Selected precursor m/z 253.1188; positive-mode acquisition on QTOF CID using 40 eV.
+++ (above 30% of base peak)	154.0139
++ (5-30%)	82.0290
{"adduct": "[M+H-H2O]+", "neutral_mass": "270.1216", "formula": "C12H18N2O5", "fragments": "154.0139 C6H4NO4+, 82.0290 C4H4NO+", "smiles": "CCC(C)C(O)CNC(=O)c1cc(C(=O)OC)on1", "name": "methyl 3-[(2-hydroxy-3-methylpentyl)carbamoyl]-1,2-oxazole-5-carboxylate"}
